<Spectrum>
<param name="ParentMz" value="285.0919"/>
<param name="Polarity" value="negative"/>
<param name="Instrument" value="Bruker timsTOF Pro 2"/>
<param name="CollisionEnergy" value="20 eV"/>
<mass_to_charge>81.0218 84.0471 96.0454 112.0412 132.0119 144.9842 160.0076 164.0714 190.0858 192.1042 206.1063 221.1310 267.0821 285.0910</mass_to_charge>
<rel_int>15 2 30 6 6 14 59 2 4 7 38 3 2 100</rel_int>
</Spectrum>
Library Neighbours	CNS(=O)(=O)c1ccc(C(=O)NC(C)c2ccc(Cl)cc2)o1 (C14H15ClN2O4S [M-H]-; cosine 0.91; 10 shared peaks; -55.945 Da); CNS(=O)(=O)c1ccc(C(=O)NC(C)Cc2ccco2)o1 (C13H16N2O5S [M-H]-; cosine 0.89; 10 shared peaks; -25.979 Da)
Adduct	[M-H]-
Neutral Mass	286.0987
Formula	C12H18N2O4S
Smiles	O=C(NCC1(C)CCC1)c1ccc(S(=O)(=O)NC)o1
